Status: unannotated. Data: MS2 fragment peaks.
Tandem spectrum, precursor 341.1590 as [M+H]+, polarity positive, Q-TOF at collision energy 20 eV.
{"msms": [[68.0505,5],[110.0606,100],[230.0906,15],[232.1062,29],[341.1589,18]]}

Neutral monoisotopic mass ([M+H]+): 341.1590 - 1.0073 = 340.1517 Da
Elemental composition C16H19F3N4O (+1.8 ppm, RDBE 8), picked from 49 formulas within 10 ppm.
Interpretation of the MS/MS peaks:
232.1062 C10H13F3N3+, loss of C6H7NO
230.0906 C10H11F3N3+, loss of C6H9NO
110.0606 C6H8NO+, loss of C10H12F3N3
68.0505 C4H6N+, loss of C12H14F3N3O
All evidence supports C16H19F3N4O with the connectivity Cc1noc(C)c1CN1CCN(c2cccc(C(F)(F)F)n2)CC1.
